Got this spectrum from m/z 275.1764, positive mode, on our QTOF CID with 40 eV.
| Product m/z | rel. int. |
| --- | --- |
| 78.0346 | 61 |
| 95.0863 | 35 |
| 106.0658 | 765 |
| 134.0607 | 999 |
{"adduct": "[M+H]+", "formula": "C16H22N2O2", "fragments": "134.0607 C8H8NO+; 106.0658 C7H8N+; 95.0863 C7H11+; 78.0346 C5H4N+", "groups": "amide, pyridine", "smiles": "O=C(CCc1ccccn1)NCC12CCCC1OCC2"}
